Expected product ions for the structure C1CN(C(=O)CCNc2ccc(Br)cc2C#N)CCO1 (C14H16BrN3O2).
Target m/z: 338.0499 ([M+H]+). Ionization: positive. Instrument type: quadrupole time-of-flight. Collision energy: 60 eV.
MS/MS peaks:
<productMz>70.029 88.076 103.042 114.055 129.045 130.053 142.087 142.945 162.951 181.960 190.952 192.955 208.972</productMz>
<intensity>21 52 26 17 15 73 14 18 100 24 48 13 30</intensity>
<annotation>"C3H4NO+" "C4H10NO+" "C7H5N+" "C5H8NO2+" "C8H5N2+" "C8H6N2+" "C7H12NO2+" "" "" "C7H5BrN+" "" "C8H4BrN+" "C8H6BrN2+"</annotation>
